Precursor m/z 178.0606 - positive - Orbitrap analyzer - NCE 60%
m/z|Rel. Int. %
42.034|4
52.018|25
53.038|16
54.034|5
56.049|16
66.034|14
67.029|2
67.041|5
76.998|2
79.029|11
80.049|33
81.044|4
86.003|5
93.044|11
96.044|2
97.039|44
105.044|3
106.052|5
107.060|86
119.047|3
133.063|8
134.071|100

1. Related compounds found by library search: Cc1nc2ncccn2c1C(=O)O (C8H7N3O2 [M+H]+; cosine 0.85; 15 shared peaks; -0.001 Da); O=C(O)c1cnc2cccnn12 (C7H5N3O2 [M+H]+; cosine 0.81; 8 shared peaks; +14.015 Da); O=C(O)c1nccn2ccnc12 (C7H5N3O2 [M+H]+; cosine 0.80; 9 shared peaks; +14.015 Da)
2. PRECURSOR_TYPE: [M+H]+
3. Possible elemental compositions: C8H7N3O2 (-2.8 ppm)
4. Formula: C8H7N3O2
5. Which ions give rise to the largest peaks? 134.071 C7H8N3+, 133.063 C7H7N3+, 119.047 C6H5N3+
6. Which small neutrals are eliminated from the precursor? CO2 (carbon dioxide) to 134.071
7. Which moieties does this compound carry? carboxylic acid; imidazole
8. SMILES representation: Cc1cn2ccnc(C(=O)O)c2n1
9. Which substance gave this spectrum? 2-methylimidazo[1,2-a]pyrazine-8-carboxylic acid
